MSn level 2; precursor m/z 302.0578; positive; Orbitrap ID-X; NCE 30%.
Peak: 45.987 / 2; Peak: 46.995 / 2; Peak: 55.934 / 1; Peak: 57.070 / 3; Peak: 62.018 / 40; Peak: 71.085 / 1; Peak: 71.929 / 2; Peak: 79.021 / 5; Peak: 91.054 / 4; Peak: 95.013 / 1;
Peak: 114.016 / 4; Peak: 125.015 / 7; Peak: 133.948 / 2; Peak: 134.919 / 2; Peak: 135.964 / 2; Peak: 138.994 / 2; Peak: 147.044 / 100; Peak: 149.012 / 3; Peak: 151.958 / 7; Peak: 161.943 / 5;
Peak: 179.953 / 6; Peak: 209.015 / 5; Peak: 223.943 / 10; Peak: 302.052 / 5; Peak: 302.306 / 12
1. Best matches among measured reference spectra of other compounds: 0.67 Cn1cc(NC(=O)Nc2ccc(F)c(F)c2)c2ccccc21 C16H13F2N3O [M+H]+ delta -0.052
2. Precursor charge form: [M+H]+
3. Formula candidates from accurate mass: C16H12ClNO3 (-0.2 ppm), C9H18Cl2N3O2P (-2.8 ppm), C10H13ClN5O2P (+3.3 ppm), C11H21Cl2NS2 (+4.2 ppm); 28 CHNOPSFCl formulas within 5 ppm
4. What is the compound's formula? C16H12ClNO3
5. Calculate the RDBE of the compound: 11
